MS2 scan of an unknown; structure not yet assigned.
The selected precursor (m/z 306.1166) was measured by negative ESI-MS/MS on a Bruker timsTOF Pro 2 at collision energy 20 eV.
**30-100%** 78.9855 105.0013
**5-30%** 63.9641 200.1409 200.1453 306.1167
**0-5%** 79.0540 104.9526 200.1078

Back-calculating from [M-H-H2O]-, 306.1166 + 19.0178 yields a neutral mass of 325.1344 Da.
40 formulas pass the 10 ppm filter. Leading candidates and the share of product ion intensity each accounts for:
C16H23NO4S -1.0 ppm, 99%
C10H24N5O3PS +2.1 ppm, 99%
C9H20FN7O3S +3.7 ppm, 99%
Candidate C16H23NO4S preferred (-1.0 ppm, RDBE 6); candidates such as C10H24N5O3PS achieve the same coverage only with more heteroatom kinds.
Can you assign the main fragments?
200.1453 C14H18N-, loss of C2H2O3S
200.1078 C13H14NO-, loss of C3H6O2S
105.0013 C3H5O2S-, loss of C13H15NO
78.9855 CH3O2S-, loss of C15H17NO
63.9641 O2S-, loss of C16H20NO
This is 2-(2-hydroxyethanesulfonyl)-N-[1-(5,6,7,8-tetrahydronaphthalen-2-yl)ethyl]acetamide (C16H23NO4S): O=S(=O)(CCO)CC(=O)NC(C)c1ccc2c(c1)CCCC2
